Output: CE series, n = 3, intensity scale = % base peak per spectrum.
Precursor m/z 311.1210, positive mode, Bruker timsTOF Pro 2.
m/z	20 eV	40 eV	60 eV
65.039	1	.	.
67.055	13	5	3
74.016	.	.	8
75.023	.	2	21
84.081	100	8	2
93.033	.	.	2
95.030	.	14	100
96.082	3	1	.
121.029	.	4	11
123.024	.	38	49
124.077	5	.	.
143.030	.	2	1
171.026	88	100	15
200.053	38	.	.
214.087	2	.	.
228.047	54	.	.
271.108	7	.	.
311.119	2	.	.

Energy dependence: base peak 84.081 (C5H10N+) at low CE -> 95.030 (C6H4F+) at high CE.
Adduct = [M+H]+
Formula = C15H16F2N2O3
Smiles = O=C(NCC(=O)N1CC2(CC2)C1)c1ccccc1OC(F)F
Name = N-(2-{5-azaspiro[2.3]hexan-5-yl}-2-oxoethyl)-2-(difluoromethoxy)benzamide
